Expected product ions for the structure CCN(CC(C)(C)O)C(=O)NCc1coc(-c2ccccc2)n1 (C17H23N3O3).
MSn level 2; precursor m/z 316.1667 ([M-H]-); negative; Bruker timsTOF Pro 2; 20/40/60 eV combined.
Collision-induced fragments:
strong (>30%): 144.0454 199.0462 199.0497 258.1255
medium (5-30%): 100.0761 144.0307 171.0552 173.0709
